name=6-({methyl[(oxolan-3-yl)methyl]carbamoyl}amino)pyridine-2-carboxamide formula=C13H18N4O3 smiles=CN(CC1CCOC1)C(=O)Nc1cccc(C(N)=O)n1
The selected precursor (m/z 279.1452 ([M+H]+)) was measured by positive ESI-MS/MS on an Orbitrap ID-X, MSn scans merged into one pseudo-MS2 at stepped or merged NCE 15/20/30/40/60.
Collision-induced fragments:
43.0178[0.04] C2H3O+
44.0494[0.18] C2H6N+
55.0541[0.13] C4H7+
64.0181[0.09] C4H2N+
66.0338[0.04] C4H4N+
67.0541[0.06] C5H7+
72.0441[0.04] C3H6NO+
82.0287[0.86] C4H4NO+
83.0490[0.45] C5H7O+
91.0290[0.07] C5H3N2+
94.0287[0.09] C5H4NO+
112.0393[0.07] C5H6NO2+
116.1070[0.52] C6H14NO+
119.0240[0.04] C6H3N2O+
137.0345[1.00]
147.0189[0.04] C7H3N2O2+
164.0455[0.68] C7H6N3O2+
165.0296[0.68]
279.1458[0.65] C13H19N4O3+
